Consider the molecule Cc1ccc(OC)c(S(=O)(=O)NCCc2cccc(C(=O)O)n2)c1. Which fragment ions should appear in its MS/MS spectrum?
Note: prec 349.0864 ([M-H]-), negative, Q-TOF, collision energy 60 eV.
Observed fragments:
WEAK [<5%]	63.964, 107.050, 121.031, 121.054, 168.014, 168.996, 169.000, 185.014
MEDIUM [5-30%]	79.982, 105.035
STRONG [>30%]	92.051
